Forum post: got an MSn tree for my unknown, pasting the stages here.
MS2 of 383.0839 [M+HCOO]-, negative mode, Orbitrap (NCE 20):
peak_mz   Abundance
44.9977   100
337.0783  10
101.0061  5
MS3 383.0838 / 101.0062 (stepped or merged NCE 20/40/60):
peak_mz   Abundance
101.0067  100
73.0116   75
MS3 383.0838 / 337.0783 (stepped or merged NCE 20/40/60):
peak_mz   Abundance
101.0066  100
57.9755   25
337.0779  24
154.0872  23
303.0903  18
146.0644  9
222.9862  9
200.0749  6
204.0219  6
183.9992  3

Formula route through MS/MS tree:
C17H20ClN2O4S-, minus CH2O2 gives C16H18ClN2O2S-
So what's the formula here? C16H19ClN2O2S
Can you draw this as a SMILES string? CC(C)(C)NC(=O)CSCc1cc(-c2ccc(Cl)cc2)no1
